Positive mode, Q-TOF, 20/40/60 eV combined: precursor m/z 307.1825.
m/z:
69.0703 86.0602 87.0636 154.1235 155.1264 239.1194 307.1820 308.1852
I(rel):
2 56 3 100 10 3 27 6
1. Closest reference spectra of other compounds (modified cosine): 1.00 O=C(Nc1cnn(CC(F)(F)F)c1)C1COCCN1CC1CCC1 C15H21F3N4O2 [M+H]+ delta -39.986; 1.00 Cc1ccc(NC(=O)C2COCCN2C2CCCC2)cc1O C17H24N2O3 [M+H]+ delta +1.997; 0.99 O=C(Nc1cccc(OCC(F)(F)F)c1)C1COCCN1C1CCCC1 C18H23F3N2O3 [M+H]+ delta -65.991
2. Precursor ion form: [M+H]+
3. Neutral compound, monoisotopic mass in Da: 306.1744
4. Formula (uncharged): C17H23FN2O2
5. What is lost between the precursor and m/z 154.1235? C8H8FNO
6. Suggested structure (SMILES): Cc1ccc(NC(=O)C2COCCN2C2CCCC2)cc1F
